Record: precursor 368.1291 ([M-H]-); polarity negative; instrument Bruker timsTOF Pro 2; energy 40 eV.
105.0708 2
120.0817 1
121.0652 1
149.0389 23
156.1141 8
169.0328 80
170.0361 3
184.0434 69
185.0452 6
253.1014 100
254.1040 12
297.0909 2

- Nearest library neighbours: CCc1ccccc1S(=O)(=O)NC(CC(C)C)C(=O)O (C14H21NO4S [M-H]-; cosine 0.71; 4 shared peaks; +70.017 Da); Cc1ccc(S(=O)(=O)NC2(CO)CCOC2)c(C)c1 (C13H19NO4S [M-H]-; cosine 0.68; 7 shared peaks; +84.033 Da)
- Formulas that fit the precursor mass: C16H23N3O5S (+1.4 ppm), C14H25F2N3O2S2 (+2.0 ppm), C11H24ClF4N5S (-3.6 ppm), C11H23F4N3O4S (+5.0 ppm); 88 CHNOPSFCl formulas within 10 ppm
- What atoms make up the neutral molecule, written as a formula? C16H23N3O5S
- Can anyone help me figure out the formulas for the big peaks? 253.1014 C12H17N2O2S-; 184.0434 C8H10NO2S-; 169.0328 C8H9O2S-; 156.1141 C7H14N3O-; 149.0389 C4H9N2O2S-
- Structure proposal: OC(=O)c1cc(C)c(C)c(S(=O)(=O)N2CCN(C(=O)NCC)CC2)c1
- Annotated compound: 3-{[4-(ethylcarbamoyl)piperazin-1-yl]sulfonyl}-4,5-dimethylbenzoic acid
